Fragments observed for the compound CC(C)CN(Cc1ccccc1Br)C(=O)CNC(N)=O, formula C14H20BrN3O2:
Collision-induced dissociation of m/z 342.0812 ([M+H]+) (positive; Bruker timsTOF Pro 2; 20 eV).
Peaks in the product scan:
[168.965, 39] [197.991, 23] [242.054, 53] [299.076, 100] [325.055, 34]
